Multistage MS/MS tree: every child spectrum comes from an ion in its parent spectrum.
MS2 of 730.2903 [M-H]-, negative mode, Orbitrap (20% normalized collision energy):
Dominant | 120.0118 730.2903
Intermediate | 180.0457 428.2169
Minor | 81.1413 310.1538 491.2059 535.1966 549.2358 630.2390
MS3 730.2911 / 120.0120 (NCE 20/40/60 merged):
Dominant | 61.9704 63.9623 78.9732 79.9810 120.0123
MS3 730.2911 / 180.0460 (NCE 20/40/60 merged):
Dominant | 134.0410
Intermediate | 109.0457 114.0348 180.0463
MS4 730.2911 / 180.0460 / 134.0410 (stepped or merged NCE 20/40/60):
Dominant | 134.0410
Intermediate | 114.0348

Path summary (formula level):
C35H45FN5O9S-, minus C32H39FN4O7 gives C3H6NO2S-
formula	C35H46FN5O9S
name	Danoprevir
smiles	N1C(=O)C2CC(OC(=O)N3Cc4cccc(F)c4C3)CN2C(=O)C(NC(=O)OC(C)(C)C)CCCCCC=CC2CC12C(=O)NS(=O)(=O)C1CC1
